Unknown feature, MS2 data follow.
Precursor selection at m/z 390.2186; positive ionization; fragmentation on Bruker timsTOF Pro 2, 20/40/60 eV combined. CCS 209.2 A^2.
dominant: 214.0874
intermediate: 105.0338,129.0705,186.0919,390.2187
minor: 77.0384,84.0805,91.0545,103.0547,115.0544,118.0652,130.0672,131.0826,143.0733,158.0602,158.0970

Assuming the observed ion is [M+H]+, M is 390.2186 - 1.0073 = 389.2113 Da.
Within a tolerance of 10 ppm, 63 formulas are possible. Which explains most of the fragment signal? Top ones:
C21H28FN3O3 -0.4 ppm, 98%
C22H32NO3P -1.7 ppm, 97%
C24H27N3O2 +2.6 ppm, 97%
Coverage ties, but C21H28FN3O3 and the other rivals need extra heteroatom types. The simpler C24H27N3O2 is right (+2.6 ppm; RDBE 13).
Main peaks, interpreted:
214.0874 C13H12NO2+, loss of C11H16N2
186.0919 C12H12NO+, loss of C12H16N2O
158.0970 C11H12N+, loss of C13H16N2O2
129.0705 C10H9+, loss of C14H19N3O2
105.0338 C7H5O+, loss of C17H23N3O
77.0384 C6H5+, loss of C18H23N3O2; phenyl
Pieces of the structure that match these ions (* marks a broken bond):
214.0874 *C(=O)CCCc1ncc(-c2ccccc2)o1
186.0919 *CCCc1ncc(-c2ccccc2)o1
158.0970 *CCC(CC*)Nc1ccccc1
The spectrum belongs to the C24H27N3O2 compound O=C(CCCc1ncc(-c2ccccc2)o1)N1CCC(Nc2ccccc2)CC1.
